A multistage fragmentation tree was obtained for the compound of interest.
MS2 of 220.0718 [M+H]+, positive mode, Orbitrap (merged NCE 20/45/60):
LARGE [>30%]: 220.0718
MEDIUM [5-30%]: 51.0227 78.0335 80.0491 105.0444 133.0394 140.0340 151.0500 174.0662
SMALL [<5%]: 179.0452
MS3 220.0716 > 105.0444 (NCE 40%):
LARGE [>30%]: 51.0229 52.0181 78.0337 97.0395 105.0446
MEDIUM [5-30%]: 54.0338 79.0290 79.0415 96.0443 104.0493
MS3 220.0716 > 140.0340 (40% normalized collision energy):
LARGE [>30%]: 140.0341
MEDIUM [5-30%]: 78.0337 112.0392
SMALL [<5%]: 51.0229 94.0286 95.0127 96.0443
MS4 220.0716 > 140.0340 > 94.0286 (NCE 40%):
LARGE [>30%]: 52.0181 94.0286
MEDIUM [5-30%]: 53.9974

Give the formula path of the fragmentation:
C10H10N3O3+ -(C4H4N2)-> C6H6NO3+ -(CH2O2)-> C5H4NO+
{"formula": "C10H9N3O3", "smiles": "O=c1ccc(C(=O)O)cn1-c1cnn(C)c1"}
